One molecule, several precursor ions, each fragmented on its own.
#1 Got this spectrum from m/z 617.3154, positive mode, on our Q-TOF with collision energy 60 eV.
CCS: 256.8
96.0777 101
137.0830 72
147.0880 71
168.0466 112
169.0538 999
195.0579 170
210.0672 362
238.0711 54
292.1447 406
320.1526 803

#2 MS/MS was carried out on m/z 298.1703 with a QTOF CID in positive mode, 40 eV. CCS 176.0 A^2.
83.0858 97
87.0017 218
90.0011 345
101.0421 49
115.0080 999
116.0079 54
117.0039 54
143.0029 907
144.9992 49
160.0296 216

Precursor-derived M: 297.1631 from 617.3154 as [2M+Na]+; 297.1630 from 298.1703 as [M+H]+.
FORMULA: C13H23N5OS
FRAGMENTS: from the [2M+Na]+ precursor, 320.1526 C13H23N5NaOS+, 169.0538 C6H9N4S+, 137.0830 C6H9N4+, 96.0777 C4H11NNa+
SMILES: CC(C)(C)NC(=O)CSc1nnnn1C1CCCCC1
